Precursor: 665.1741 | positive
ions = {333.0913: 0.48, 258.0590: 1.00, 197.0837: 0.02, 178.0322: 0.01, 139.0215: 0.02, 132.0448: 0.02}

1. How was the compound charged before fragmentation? [2M+H]+
2. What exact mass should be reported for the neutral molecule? 332.0831
3. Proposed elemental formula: C16H16N2O4S
4. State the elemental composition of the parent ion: C32H33N4O8S2+
5. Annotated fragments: 258.0590 C14H12NO2S+
6. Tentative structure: Cc1cc(C(=O)Nc2cccc(C(=O)NCC(=O)O)c2)sc1C
7. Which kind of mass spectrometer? Bruker timsTOF Pro 2
8. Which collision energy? 20/40/60 eV combined
9. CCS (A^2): 255.2
